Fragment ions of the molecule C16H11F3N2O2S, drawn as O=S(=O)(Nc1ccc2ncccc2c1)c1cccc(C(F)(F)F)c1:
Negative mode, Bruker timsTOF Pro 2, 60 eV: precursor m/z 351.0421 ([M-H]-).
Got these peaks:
<pre>
1) 285.065|16
2) 266.067|9
3) 245.051|11
4) 227.061|8
5) 161.021|10
6) 145.028|23 [C7H4F3-]
7) 143.061|100 [C9H7N2-]
8) 141.046|21 [C9H5N2-]
</pre>
Collision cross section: 173.4
